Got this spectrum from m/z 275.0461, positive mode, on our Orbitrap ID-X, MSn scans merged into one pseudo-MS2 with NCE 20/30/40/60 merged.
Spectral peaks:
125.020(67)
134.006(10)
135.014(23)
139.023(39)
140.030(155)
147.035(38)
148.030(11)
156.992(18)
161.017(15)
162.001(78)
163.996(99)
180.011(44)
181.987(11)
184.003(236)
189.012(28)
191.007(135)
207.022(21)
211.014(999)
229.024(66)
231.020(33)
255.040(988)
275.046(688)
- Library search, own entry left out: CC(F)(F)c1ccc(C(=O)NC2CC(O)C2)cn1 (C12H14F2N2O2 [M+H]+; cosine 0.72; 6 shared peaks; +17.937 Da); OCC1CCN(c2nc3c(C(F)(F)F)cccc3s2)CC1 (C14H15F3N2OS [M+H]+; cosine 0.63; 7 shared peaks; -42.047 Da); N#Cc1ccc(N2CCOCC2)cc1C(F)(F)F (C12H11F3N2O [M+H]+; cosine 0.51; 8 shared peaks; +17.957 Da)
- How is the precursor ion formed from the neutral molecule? [M+H]+
- What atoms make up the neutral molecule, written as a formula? C11H9F3N2OS
- What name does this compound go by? 1-(4-(trifluoromethyl)benzo[d]thiazol-2-yl)azetidin-3-ol
- SMILES: OC1CN(c2nc3c(C(F)(F)F)cccc3s2)C1
